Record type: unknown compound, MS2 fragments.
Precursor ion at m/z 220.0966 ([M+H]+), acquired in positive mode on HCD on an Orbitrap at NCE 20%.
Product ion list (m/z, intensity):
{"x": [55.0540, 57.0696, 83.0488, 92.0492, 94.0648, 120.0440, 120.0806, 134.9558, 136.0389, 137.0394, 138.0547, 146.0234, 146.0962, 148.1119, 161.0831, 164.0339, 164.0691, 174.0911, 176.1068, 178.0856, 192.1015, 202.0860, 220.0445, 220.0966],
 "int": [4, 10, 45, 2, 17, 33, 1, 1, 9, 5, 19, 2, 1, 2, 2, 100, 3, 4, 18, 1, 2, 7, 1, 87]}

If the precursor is [M+H]+, then M = 220.0966 - 1.0073 = 219.0893 Da.
5 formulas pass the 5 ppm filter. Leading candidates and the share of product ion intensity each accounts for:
C10H15F2NS 0.0 ppm, 47%
C12H13NO3 -1.0 ppm, 97%
C7H14ClN5O +2.9 ppm, 36%
C6H14N5O2P +3.7 ppm, 52%
C7H13F4NO2 +4.9 ppm, 4%
C6H14N5O2P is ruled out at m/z 148.1119, a fragment that C12H13NO3 explains as C10H14N+.
best_formula=C12H13NO3 ppm_error=-1.0 rdbe=7
Top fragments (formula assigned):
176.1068 C11H14NO+, loss of carbon dioxide (CO2)
164.0339 C8H6NO3+, loss of C4H8
138.0547 C7H8NO2+, loss of C5H6O
120.0440 C7H6NO+, loss of C5H8O2
83.0488 C5H7O+, loss of C7H7NO2
Formula C12H13NO3 - structure CC1CC1C(=O)Nc1ccc(C(=O)O)cc1.
